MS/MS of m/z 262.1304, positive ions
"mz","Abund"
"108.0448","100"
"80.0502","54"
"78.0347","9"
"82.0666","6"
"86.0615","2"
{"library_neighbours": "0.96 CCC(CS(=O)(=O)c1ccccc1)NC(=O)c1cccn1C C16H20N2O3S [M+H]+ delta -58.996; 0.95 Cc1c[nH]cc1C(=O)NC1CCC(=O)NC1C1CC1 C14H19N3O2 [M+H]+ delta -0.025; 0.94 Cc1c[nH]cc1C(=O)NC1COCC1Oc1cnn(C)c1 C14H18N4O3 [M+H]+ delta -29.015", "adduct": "[M+H]+", "formula": "C12H15N5O2", "fragments": "108.0448 C6H6NO+, 82.0666 C5H8N+, 80.0502 C5H6N+, 78.0347 C5H4N+", "groups": "amide", "smiles": "Cc1cc[nH]c1C(=O)NC1COCC1n1ccnn1", "instrument": "Bruker timsTOF Pro 2", "collision_energy": "60 eV", "ccs": "158.7"}
